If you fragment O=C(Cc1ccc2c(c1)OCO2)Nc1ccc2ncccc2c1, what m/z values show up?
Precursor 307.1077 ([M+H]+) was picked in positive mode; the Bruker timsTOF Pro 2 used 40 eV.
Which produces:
Strong (>30%): m/z 145.0769 [C9H9N2+], 171.0562 [C10H7N2O+]
Medium (5-30%): m/z 117.0579 [C8H7N+], 135.0450 [C8H7O2+], 144.0691 [C9H8N2+], 146.0610 [C9H8NO+], 307.1081 [C18H15N2O3+]
Weak (<5%): m/z 118.0654 [C8H8N+], 128.0506 [C9H6N+]
Ion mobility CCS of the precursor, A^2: 177.8
